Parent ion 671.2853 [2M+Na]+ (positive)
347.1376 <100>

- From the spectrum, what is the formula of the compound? C19H20N2O3
- Assign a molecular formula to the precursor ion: C38H40N4NaO6+
- Which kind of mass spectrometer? Bruker timsTOF Pro 2
- Energy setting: 40 eV
- CCS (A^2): 252.4
